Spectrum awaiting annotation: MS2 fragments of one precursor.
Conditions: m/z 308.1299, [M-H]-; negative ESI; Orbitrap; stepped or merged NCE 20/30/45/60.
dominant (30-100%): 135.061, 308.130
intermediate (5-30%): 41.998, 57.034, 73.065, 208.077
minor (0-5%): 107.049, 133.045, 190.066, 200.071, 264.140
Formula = C16H20FNO4
Groups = carboxylic acid, carbamate, benzene ring, pyrrolidine, aryl fluoride
Smiles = c1(C2CN(C(=O)OC(C)(C)C)CC2C(=O)O)cccc(F)c1
